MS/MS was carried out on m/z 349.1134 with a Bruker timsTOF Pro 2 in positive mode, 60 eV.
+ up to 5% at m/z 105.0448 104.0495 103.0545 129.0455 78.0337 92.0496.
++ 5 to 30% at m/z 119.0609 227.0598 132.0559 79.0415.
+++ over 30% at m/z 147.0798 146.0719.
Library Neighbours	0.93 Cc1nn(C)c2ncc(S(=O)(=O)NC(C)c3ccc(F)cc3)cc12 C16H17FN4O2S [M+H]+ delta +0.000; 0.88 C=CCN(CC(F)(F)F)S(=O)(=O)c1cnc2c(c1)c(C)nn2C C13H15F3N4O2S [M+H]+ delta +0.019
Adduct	[M+H]+
Neutral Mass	348.1056
Formula	C16H17FN4O2S
Precursor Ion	C16H18FN4O2S+
Groups	sulfonamide; benzene ring; pyridine; pyrazole; aryl fluoride
Name	N-[1-(3-fluorophenyl)ethyl]-1,3-dimethyl-1H-pyrazolo[3,4-b]pyridine-5-sulfonamide
Smiles	Cc1nn(C)c2ncc(S(=O)(=O)NC(C)c3cccc(F)c3)cc12
